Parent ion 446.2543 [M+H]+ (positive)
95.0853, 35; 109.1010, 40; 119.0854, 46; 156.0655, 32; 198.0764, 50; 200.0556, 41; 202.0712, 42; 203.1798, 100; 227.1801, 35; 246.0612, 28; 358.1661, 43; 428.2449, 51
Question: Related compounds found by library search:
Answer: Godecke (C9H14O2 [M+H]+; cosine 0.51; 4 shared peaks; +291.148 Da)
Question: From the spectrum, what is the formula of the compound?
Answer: C25H35NO6
Question: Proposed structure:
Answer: CC=C(C)C1C=CC2CC(C)CC(C)C2C1C(O)=C1C(=O)NC(CC(C)(O)C(=O)O)C1=O
Question: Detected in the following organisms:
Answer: Chaetomium globosum
Question: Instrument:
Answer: Orbitrap ID-X
Question: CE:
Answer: NCE 30
